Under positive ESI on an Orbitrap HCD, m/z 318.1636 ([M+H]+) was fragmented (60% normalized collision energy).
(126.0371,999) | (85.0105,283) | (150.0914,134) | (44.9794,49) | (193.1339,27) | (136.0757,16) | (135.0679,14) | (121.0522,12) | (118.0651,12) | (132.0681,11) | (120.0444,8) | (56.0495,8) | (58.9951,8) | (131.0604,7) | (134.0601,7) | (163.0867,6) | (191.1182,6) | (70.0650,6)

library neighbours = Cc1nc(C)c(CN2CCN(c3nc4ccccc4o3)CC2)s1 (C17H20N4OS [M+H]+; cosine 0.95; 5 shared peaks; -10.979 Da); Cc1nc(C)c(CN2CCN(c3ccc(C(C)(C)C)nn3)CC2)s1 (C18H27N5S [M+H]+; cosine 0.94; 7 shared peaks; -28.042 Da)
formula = C17H23N3OS
smiles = COc1ccccc1N1CCN(Cc2sc(C)nc2C)CC1
